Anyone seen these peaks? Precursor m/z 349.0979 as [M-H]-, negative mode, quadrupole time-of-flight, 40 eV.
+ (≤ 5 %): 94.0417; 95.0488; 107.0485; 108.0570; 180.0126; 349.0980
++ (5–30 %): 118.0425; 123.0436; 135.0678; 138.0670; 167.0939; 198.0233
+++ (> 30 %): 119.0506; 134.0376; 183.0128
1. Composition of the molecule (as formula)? C15H18N4O4S
2. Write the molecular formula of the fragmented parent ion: C15H17N4O4S-
3. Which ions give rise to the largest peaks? 198.0233 C8H8NO3S-, 183.0128 C8H7O3S-, 167.0939 C7H11N4O-, 138.0670 C6H8N3O-, 135.0678 C6H7N4-, 134.0376 C6H4N3O-, 119.0506 C8H7O-, 118.0425 C6H4N3-
4. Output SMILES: COC1CN(S(=O)(=O)c2cccc3c2OCC3)CC1c1c[nH]nn1
5. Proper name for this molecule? 4-[(3S,4S)-1-(2,3-dihydro-1-benzofuran-7-sulfonyl)-4-methoxypyrrolidin-3-yl]-1H-1,2,3-triazole
